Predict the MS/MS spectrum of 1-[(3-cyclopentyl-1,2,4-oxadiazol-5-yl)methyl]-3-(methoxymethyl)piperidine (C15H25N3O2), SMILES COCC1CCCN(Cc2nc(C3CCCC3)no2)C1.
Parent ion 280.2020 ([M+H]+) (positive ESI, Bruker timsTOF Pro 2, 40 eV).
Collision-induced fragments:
[110.0972 (int. 22) C7H12N+; 142.1236 (int. 100) C8H16NO+]
